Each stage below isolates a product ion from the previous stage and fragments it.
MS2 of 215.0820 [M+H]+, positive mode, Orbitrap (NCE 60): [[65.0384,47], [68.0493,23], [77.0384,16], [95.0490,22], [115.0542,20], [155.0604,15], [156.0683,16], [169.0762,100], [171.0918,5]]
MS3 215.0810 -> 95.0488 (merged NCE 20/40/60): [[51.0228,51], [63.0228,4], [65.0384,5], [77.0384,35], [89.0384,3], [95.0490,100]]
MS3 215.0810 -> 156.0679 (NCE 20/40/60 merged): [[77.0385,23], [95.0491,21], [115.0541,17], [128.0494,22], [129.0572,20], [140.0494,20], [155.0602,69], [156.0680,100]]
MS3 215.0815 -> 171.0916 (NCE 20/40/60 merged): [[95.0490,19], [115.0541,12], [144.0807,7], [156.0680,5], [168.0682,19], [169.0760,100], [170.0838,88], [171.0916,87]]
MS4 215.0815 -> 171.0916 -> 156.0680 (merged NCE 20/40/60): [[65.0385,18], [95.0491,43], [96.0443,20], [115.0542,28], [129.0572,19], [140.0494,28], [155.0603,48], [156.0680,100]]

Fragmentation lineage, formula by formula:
C12H11N2O2+ -(C6H4N2O)-> C6H7O+
C12H11N2O2+ -(C2H3O2)-> C10H8N2+
C12H11N2O2+ -(CO2)-> C11H11N2+ -(CH3)-> C10H8N2+
Q: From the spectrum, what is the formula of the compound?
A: C12H10N2O2
Q: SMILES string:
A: Cc1ccc(-c2ccc(C(=O)O)cc2)nn1
Q: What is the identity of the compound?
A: 4-(6-METHYLPYRIDAZIN-3-YL)BENZOIC ACID
